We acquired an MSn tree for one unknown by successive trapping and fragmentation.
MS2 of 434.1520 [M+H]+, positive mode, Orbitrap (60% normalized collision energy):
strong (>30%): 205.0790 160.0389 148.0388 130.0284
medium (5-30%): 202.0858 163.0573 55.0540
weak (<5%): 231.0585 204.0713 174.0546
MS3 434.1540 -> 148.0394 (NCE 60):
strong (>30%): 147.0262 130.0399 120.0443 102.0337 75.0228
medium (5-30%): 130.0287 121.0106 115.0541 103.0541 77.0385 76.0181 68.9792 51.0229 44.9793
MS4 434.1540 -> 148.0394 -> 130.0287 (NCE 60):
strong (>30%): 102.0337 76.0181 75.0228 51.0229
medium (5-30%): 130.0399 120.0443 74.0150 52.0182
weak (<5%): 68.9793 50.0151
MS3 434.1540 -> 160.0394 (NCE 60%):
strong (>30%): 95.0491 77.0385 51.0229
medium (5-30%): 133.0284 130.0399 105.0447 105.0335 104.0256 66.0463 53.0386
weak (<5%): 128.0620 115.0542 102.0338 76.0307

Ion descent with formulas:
C24H24N3O3S+ -(C16H18N2OS)-> C8H6NO2+ -(H2O)-> C8H4NO+
C24H24N3O3S+ -(C15H18N2OS)-> C9H6NO2+
{"formula": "C24H23N3O3S", "smiles": "c1(-c2nc(NC(=O)C(C(C)C)N3C(=O)c4ccccc4C3=O)sc2C)ccc(C)cc1"}
